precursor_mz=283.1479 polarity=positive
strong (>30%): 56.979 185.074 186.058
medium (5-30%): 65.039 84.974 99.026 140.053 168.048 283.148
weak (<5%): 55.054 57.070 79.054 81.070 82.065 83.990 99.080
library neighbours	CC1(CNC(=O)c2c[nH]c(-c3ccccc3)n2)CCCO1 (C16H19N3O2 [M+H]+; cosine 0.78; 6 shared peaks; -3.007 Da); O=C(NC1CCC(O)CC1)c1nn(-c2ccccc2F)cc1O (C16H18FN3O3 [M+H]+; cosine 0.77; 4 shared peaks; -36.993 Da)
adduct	[M+H]+
neutral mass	282.1402
formula	C14H22N2O2S
diagnostic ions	57.070 = butyl cation
rdbe	5
groups	amide, thiazole
smiles	CC(C)Cc1nc(C(=O)NC2(C)CCOCC2)cs1
instrument	Orbitrap ID-X, MSn scans merged into one pseudo-MS2
collision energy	merged NCE 15/20/40/60
